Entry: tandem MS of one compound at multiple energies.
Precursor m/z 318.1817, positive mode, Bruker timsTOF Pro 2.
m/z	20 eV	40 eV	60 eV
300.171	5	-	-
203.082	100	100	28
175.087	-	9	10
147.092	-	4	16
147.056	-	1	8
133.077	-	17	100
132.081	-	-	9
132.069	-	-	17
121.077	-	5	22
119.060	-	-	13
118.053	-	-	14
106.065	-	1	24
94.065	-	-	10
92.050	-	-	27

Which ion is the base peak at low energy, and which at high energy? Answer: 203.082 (C11H11N2O2+) and 133.077 (C8H9N2+), respectively.
Question: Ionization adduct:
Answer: [M+H]+
Question: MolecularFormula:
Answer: C17H23N3O3
Question: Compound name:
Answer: N-{[(1S,2R)-2-hydroxycyclopentyl]methyl}-1-methyl-4-oxo-2,3,4,5-tetrahydro-1H-1,5-benzodiazepine-7-carboxamide
Question: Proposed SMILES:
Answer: N1(C)CCC(=O)Nc2cc(C(=O)NCC3CCCC3O)ccc21
